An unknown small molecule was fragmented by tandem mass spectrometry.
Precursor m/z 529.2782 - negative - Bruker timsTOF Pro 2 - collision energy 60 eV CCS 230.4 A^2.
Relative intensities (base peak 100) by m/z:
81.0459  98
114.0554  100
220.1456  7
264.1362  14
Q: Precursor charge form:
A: [2M-H]-
Q: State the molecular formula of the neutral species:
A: C13H19N3O3
Q: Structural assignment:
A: Cc1nccn1CCCC(=O)N1CCC(C(=O)O)C1
